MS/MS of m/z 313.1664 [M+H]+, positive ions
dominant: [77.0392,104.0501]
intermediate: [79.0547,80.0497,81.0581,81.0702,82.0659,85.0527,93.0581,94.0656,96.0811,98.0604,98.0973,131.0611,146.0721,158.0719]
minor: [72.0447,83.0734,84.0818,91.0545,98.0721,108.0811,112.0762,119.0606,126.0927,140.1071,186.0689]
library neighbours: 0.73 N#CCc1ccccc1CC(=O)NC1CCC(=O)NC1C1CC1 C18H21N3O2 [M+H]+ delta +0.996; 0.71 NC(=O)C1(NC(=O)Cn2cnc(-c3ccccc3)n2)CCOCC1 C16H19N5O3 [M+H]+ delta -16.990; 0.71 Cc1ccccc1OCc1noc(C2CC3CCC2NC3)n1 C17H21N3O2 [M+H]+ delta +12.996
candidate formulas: C17H20N4O2 (+1.6 ppm), C14H21FN4O3 (-2.1 ppm), C9H24N6O4S (+3.7 ppm); 30 CHNOPSFCl formulas within 10 ppm
formula: C17H20N4O2
smiles: c1cccc(-c2ncn(CC(=O)N3CCOCC4(CC4)C3)n2)c1
instrument: Bruker timsTOF Pro 2
collision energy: 60 eV
ccs: 180.2
